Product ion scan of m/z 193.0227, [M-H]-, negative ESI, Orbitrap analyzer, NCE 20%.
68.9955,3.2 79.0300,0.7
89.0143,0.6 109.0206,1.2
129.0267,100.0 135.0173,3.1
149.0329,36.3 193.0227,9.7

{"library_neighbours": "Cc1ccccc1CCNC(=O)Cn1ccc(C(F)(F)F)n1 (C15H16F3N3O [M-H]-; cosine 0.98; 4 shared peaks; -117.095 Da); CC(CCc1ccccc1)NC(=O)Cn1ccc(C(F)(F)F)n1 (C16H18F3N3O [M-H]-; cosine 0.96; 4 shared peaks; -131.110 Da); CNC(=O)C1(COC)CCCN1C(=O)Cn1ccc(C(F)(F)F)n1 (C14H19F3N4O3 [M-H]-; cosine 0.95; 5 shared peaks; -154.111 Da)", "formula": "C6H5F3N2O2", "precursor_ion": "C6H4F3N2O2-", "fragments": "149.0329 C5H4F3N2-, 135.0173 C4H2F3N2-, 129.0267 C5H3F2N2-, 68.9955 CF3-", "groups": "carboxylic acid; pyrazole; trifluoromethyl", "smiles": "c1cc(C(F)(F)F)nn1CC(=O)O"}
